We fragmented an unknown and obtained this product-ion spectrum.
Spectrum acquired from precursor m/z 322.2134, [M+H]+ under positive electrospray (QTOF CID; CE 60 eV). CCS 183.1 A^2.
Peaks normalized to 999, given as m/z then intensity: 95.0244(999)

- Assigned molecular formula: C17H27N3O3
- What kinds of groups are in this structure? ester, amide, methoxy, pyrazole
- Elucidated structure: C(=O)(NC1(C(=O)OC)CCC(C)CC1)c1cnn(C(C)(C)C)c1
